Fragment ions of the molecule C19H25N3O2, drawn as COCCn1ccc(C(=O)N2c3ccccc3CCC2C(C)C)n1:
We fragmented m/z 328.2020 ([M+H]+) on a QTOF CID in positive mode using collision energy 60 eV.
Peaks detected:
153.0665 = 36% = C7H9N2O2+; 132.0450 = 3% = C8H6NO+; 121.0401 = 11% = C6H5N2O+; 109.0403 = 9% = C5H5N2O+; 95.0247 = 100% = C4H3N2O+; 93.0454 = 8% = C5H5N2+.
Collision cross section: 179.6
